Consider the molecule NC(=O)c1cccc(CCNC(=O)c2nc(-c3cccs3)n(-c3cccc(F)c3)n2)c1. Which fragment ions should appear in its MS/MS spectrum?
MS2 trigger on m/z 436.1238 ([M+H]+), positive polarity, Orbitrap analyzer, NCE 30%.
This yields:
- over 30%: 419.0969
- 5 to 30%: 131.0486 149.0592 174.0545 290.0393
- up to 5%: 148.0754
